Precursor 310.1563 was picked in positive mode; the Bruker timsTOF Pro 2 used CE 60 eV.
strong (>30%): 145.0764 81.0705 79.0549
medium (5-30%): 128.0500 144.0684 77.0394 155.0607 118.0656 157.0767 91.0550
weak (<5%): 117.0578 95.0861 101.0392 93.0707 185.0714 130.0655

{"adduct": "[M+H]+", "fragments": "145.0764 C9H9N2+; 144.0684 C9H8N2+; 128.0500 C9H6N+; 81.0705 C6H9+; 79.0549 C6H7+", "formula": "C18H19N3O2", "groups": "amide, benzene ring, pyridine", "smiles": "O=C(NCC(=O)Nc1cccc2cccnc12)C1CC=CCC1", "name": "2-[(cyclohex-3-en-1-yl)formamido]-N-(quinolin-8-yl)acetamide"}
